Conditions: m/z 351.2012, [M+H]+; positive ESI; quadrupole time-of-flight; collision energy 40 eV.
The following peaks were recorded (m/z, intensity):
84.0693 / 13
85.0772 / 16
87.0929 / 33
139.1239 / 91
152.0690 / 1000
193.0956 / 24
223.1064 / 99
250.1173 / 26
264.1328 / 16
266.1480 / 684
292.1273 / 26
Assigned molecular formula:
C15H25F3N4O2
Top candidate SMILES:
CC(C)NC(=O)N1CCN(C2CCCN(CC(F)(F)F)C2=O)CC1
